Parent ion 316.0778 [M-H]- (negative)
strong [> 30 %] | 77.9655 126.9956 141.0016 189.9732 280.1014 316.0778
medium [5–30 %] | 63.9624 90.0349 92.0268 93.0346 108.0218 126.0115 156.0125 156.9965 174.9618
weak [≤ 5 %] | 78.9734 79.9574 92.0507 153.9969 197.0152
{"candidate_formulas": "C13H20NO4PS (0.0 ppm), C14H20ClNO3S (-0.5 ppm), C11H18ClF2NO5 (+2.9 ppm), C15H15F4NS (-3.3 ppm); 31 CHNOPSFCl formulas within 5 ppm", "formula": "C14H20ClNO3S", "fragments": "280.1014 C14H18NO3S-, 189.9732 C6H5ClNO2S-, 77.9655 NO2S-", "smiles": "C1(C(O)CNS(=O)(=O)c2ccccc2Cl)CCCCC1", "instrument": "Orbitrap ID-X, MSn scans merged into one pseudo-MS2", "collision_energy": "NCE 20/30/40/60 merged"}
